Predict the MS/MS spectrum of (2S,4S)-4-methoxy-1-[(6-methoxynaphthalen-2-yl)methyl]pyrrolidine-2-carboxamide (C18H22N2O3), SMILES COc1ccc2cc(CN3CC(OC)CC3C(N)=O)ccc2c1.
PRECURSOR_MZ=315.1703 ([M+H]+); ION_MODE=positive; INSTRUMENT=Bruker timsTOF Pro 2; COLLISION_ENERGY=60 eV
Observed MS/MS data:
Peak m/z:
128.063, 171.081, 156.058, 141.071, 127.055, 115.055
Rel. Int.:
100, 55, 14, 4, 3, 2
